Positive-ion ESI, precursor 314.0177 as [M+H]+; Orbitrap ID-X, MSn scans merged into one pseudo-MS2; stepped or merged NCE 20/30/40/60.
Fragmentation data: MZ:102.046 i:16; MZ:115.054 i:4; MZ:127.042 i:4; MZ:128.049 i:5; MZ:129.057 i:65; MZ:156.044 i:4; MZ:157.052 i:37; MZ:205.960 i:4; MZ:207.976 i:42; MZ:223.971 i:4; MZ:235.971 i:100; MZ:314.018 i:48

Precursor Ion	C16H13BrNO+
Fragments	235.971 C10H7BrNO+; 207.976 C9H7BrN+; 157.052 C10H7NO+; 129.057 C9H7N+; 128.049 C9H6N+
Formula	C16H12BrNO
Smiles	O=c1[nH]c2ccc(Br)cc2cc1Cc1ccccc1
